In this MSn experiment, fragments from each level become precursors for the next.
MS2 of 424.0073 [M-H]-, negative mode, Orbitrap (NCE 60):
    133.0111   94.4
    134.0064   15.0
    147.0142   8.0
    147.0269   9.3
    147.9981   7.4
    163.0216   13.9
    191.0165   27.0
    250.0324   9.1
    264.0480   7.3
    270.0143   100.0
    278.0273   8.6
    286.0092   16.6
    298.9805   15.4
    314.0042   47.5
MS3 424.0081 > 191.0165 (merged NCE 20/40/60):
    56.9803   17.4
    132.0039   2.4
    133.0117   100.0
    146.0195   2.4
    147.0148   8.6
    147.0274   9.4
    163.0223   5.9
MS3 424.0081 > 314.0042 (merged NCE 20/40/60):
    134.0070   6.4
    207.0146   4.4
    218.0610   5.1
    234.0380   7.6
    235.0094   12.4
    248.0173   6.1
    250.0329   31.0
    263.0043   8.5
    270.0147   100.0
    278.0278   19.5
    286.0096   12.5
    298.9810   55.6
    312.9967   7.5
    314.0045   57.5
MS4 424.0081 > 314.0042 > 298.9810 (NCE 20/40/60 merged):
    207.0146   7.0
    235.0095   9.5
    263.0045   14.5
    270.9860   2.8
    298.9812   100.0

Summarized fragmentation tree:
C18H15ClNO5S2- -(C8H8ClNO3S)-> C10H7O2S-
Question: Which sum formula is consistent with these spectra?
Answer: C18H16ClNO5S2
Question: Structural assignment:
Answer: COC(=O)c1sc2ccccc2c1S(=O)(=O)Nc1cc(C)c(Cl)cc1OC
